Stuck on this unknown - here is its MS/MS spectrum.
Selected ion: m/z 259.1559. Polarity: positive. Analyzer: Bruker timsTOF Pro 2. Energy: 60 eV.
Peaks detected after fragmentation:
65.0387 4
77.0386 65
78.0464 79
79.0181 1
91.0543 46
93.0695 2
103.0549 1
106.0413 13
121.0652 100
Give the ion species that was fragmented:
[M+H]+
Monoisotopic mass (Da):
258.1481
Calculated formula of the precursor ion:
C14H19N4O+
Going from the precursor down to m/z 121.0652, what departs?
C6H10N4
State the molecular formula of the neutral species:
C14H18N4O
Canonical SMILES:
c1cc(CNc2nnc(C3CC3)n2C)ccc1OC
